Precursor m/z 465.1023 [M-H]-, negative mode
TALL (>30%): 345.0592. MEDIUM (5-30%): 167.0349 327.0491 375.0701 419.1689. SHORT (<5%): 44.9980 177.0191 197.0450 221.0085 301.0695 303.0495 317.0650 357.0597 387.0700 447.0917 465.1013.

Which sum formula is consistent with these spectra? C21H22O12
Annotate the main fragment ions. 375.0701 C18H15O9-; 345.0592 C17H13O8-; 327.0491 C17H11O7-; 167.0349 C8H7O4-
Substructures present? ketone, phenol, alcohol, benzene ring
Connectivity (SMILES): O=C1c2c(cc(O)c(C3OC(CO)C(O)C(O)C3O)c2O)OC(c2ccc(O)c(O)c2)C1O
Which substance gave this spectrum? Ulmoside A
MS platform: Orbitrap ID-X
Energy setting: NCE 20%
